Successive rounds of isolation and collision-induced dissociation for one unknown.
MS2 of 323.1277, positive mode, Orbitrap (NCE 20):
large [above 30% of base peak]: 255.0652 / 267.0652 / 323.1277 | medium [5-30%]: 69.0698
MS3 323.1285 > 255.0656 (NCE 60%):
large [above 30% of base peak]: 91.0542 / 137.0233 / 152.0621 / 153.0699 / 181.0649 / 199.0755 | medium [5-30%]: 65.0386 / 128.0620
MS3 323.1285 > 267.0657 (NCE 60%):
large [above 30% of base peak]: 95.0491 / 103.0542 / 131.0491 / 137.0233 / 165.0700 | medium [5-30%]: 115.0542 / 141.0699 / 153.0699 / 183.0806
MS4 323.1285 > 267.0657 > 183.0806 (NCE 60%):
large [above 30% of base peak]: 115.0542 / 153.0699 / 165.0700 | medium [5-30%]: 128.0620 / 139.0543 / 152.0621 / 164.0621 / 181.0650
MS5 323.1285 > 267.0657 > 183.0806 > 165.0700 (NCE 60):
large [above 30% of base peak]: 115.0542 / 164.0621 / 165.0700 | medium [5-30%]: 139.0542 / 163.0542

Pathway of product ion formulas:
C20H19O4+ -(C5H8)-> C15H11O4+
C20H19O4+ -(C4H8)-> C16H11O4+
Adduct: [M+H]+
Formula: C20H18O4
Name: Neobavaisoflavone
Smiles: CC(C)=CCc1cc(-c2coc3cc(O)ccc3c2=O)ccc1O
Main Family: Fabaceae
